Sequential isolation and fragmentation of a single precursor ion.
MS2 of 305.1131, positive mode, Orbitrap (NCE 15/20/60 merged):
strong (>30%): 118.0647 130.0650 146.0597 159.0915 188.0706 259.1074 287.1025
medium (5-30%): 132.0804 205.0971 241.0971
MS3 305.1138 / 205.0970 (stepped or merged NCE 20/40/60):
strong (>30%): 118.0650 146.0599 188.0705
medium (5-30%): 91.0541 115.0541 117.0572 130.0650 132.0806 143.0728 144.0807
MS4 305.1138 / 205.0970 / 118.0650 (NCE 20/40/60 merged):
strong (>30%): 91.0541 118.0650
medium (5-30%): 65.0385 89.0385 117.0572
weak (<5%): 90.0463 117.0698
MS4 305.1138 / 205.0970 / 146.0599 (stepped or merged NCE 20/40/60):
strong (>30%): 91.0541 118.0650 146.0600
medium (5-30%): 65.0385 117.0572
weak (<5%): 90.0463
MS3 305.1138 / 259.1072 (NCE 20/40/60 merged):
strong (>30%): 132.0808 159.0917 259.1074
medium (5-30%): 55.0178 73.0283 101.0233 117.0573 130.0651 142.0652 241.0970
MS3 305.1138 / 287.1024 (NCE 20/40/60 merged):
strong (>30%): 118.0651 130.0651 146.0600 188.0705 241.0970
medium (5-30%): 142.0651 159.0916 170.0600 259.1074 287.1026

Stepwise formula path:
C15H17N2O5+, minus C4H4O3 gives C11H13N2O2+, minus C3H5NO2 gives C8H8N+
C15H17N2O5+, minus C4H4O3 gives C11H13N2O2+, minus C2H5NO gives C9H8NO+
C15H17N2O5+, minus CH2O2 gives C14H15N2O3+
C15H17N2O5+, minus H2O gives C15H15N2O4+
1. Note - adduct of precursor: [M+H]+
2. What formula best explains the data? C15H16N2O5
3. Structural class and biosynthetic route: Amino acids and Peptides; Small peptides
4. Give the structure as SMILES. O=C(O)CCC(=O)NC(Cc1c[nH]c2ccccc12)C(=O)O
5. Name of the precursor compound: N-(3-carboxypropanoyl)tryptophan
6. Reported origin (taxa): Glycine max
